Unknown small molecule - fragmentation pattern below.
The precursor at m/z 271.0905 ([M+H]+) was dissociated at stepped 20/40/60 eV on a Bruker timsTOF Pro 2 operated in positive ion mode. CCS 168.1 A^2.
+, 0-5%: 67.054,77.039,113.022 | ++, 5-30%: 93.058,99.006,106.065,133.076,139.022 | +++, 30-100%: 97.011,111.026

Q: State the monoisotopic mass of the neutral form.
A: 270.0827
Q: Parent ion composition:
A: C15H15N2OS+
Q: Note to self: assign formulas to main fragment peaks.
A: 139.022 C7H7OS+, 133.076 C8H9N2+, 111.026 C6H7S+, 97.011 C5H5S+, 93.058 C6H7N+
Q: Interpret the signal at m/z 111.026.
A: C6H7S+
Q: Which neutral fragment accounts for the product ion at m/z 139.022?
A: C8H8N2
Q: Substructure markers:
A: 77.039 = phenyl
Q: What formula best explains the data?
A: C15H14N2OS
Q: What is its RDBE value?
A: 10
Q: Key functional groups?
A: amide, nitrile, benzene ring, thiophene
Q: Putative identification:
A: N-[4-(cyanomethyl)phenyl]-3-(thiophen-3-yl)propanamide
Q: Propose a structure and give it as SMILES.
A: C(#N)Cc1ccc(NC(=O)CCc2ccsc2)cc1
